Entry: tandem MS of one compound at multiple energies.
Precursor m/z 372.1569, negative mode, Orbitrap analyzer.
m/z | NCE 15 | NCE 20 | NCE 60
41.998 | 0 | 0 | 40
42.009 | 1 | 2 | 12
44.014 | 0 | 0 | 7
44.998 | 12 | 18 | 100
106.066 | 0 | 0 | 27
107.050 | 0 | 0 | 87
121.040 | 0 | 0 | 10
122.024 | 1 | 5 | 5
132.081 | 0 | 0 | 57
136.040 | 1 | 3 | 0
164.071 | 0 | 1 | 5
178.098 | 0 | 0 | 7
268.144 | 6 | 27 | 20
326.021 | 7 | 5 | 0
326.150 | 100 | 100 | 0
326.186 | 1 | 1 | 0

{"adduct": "[M+HCOO]-", "fragments": "326.150 C18H20N3O3-, 268.144 C16H18N3O-, 132.081 C9H10N-, 121.040 C6H5N2O-, 107.050 C7H7O-, 106.066 C7H8N-, 41.998 CNO-", "formula": "C18H21N3O3", "smiles": "Cc1ccc(OCC(=O)NCCCNC(=O)c2cccnc2)cc1", "name": "N-[3-(2-p-Tolyloxy-acetylamino)-propyl]-nicotinamide"}
